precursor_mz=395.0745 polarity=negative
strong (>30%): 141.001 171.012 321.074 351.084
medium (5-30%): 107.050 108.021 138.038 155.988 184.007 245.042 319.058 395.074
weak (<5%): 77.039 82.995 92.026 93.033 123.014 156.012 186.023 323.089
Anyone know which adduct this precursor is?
[M-H]-
Neutral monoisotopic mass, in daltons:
396.0814
Formulas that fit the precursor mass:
C17H20N2O5S2 (+1.0 ppm), C11H17ClN6O8 (+5.4 ppm), C13H22ClN4O4PS (+7.5 ppm), C12H18ClFN6O4S (+8.8 ppm); 219 CHNOPSFCl formulas within 10 ppm
Q: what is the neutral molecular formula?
C17H20N2O5S2
Exercise: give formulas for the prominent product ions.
351.084 C16H19N2O3S2-, 321.074 C15H17N2O2S2-, 319.058 C15H15N2O2S2-, 245.042 C9H13N2O2S2-, 171.012 C7H7O3S-, 141.001 C6H5O2S-, 138.038 C7H8NS-, 107.050 C7H7O-
Compound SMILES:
O=S(=O)(c1ccc(OC)cc1)N1CCN(Cc2csc(C(=O)O)c2)CC1
Instrument:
Bruker timsTOF Pro 2
Energy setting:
stepped 20/40/60 eV
CCS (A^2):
193.1
